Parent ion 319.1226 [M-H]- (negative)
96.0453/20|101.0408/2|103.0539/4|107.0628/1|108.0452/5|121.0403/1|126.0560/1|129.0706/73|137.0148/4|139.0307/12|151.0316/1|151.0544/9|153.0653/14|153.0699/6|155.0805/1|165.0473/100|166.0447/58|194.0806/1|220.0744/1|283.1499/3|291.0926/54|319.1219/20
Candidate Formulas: C17H21ClN2O2 (+2.3 ppm), C15H20N4O2S (-2.6 ppm), C7H19ClF2N8O2 (+3.5 ppm), C15H20ClF3N2 (+9.9 ppm); 49 CHNOPSFCl formulas within 10 ppm
Formula: C17H21ClN2O2
Fragments: 166.0447 C9H9ClN-, 165.0473 C10H10Cl-, 129.0706 C10H9-
Groups: amide; lactam; benzene ring; aryl chloride
Smiles: O=C1CCCC(C(=O)NCC2(c3ccc(Cl)cc3)CCC2)N1
Instrument: Bruker timsTOF Pro 2
Collision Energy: 40 eV
Ccs: 180.2
